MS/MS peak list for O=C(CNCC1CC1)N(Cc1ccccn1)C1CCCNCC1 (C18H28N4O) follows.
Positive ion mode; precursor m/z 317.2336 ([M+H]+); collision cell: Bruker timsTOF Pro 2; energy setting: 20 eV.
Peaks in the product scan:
"84.081","7"(C5H10N+)  "98.097","29"(C6H12N+)  "149.071","3"(C8H9N2O+)  "155.118","3"(C8H15N2O+)  "161.108","5"(C10H13N2+)  "191.155","33"(C12H19N2+)  "206.166","15"(C12H20N3+)  "220.146","10"(C12H18N3O+)  "228.150","2"(C14H18N3+)  "245.177","11"(C14H21N4+)  "246.161","16"(C14H20N3O+)  "263.188","8"(C14H23N4O+)  "299.223","44"(C18H27N4+)  "317.234","100"(C18H29N4O+).
